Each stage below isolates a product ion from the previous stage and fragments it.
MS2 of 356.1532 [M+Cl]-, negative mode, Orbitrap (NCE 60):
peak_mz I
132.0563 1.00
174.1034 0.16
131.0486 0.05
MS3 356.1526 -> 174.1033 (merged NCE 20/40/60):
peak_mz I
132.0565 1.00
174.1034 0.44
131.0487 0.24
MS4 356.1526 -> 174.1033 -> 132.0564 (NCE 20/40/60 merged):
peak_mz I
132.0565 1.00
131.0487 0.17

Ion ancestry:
C20H23ClN3O- -(C10H11ClO)-> C10H12N3- -(C3H6)-> C7H6N3-
1. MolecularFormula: C20H23N3O
2. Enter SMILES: C=CCc1cccc(CNc2nc3ccccc3n2CCC)c1O
